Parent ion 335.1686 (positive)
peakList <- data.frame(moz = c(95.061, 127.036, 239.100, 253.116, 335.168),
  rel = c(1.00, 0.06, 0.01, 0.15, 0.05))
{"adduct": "[M+H]+", "neutral_mass": "334.1605", "candidate_formulas": "C17H20F2N4O (+2.4 ppm), C11H22N6O6 (+3.7 ppm), C17H28F2S2 (+3.8 ppm); 38 CHNOPSFCl formulas within 10 ppm", "formula": "C17H20F2N4O", "smiles": "Cn1nccc1CNC1CCCN(Cc2ccc(F)cc2F)C1=O", "instrument": "Bruker timsTOF Pro 2", "collision_energy": "stepped 20/40/60 eV", "ccs": "180.0"}
